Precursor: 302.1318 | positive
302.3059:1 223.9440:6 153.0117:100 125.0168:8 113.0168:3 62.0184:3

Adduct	[M+H]+
Formula	C16H19N3OS
Precursor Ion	C16H20N3OS+
Smiles	CCC(C)c1ccc(NC(=O)CSc2ncccn2)cc1
Instrument	Orbitrap ID-X
Collision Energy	20% (normalized)
